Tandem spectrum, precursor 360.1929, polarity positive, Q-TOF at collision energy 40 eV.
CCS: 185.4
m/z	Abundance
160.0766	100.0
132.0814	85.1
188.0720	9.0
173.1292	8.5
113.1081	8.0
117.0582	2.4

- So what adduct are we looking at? [M+H]+
- What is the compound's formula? C19H25N3O4
- Inferred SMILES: CC(CC(=O)O)N1CCN(C(=O)CN2C(=O)CCc3ccccc32)CC1
- Can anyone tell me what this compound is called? 3-{4-[2-(2-oxo-1,2,3,4-tetrahydroquinolin-1-yl)acetyl]piperazin-1-yl}butanoic acid
